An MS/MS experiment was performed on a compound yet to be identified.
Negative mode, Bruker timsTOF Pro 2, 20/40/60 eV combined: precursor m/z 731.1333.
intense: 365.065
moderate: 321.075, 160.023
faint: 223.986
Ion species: [2M-H]-. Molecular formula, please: C16H18N2O4S2. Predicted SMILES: O=C(O)CC1CCCN(S(=O)(=O)c2csc(-c3ccccc3)n2)C1.
